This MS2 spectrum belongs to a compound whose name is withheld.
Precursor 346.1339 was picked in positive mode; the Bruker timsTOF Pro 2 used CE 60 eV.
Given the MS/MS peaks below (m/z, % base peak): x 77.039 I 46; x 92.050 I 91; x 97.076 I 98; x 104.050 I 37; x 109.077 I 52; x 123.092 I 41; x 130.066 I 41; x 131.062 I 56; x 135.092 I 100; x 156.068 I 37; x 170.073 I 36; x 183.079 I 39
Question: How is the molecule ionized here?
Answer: [M+H]+
Question: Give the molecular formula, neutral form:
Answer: C16H19N5O2S
Question: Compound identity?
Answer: 3-{[3-(3,5-dimethyl-1H-pyrazol-1-yl)azetidin-1-yl]methyl}-2H-1lambda6,2,4-benzothiadiazine-1,1-dione
Question: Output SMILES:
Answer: Cc1cc(C)n(C2CN(CC3=Nc4ccccc4S(=O)(=O)N3)C2)n1
